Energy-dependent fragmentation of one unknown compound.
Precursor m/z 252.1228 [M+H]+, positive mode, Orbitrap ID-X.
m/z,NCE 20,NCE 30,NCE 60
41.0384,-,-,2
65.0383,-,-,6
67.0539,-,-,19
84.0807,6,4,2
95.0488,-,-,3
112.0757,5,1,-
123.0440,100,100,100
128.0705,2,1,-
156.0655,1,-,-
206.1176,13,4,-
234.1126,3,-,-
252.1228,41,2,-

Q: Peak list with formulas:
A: 206.1176 C12H16NO2+, 123.0440 C7H7O2+, 67.0539 C5H7+
Q: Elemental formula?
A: C13H17NO4
Q: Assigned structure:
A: Cc1cc(C)c(C(=O)N2CCC(C)(C(=O)O)C2)o1
